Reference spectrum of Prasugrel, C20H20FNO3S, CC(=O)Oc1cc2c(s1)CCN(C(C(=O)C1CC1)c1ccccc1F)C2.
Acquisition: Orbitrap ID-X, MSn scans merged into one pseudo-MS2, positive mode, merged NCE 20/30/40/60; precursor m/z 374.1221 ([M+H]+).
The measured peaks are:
**high** 109.045 [C7H6F+] 206.098 [C12H13FNO+] 177.071 [C11H10FO+] 149.076 [C10H10F+]
**mid** 83.029 149.040 [C9H6FO+] 135.060 [C9H8F+] 57.013 134.053 [C9H7F+] 129.070 [C10H9+] 75.023 [C6H3+] 115.054 133.045 [C9H6F+] 41.039 [C3H5+] 147.060 [C10H8F+] 374.122 [C20H21FNO3S+]
**low** 63.023 [C5H3+] 332.112 [C18H19FNO2S+] 128.062 [C10H8+] 59.029
